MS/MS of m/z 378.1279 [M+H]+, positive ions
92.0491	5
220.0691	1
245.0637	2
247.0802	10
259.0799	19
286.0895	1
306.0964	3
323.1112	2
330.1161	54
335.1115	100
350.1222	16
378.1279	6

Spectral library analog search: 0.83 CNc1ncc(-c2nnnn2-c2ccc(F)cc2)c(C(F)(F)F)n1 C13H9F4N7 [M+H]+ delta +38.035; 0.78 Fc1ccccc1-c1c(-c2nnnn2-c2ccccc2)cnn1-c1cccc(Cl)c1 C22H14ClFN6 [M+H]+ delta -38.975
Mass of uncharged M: 377.1212
Suggest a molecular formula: C16H14F3N7O
List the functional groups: benzene ring, morpholine, pyrimidine, trifluoromethyl
Putative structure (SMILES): FC(F)(F)c1nc(N2CCOCC2)ncc1-c1nnnn1-c1ccccc1
Instrument: Orbitrap ID-X
Energy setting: 30% (normalized)
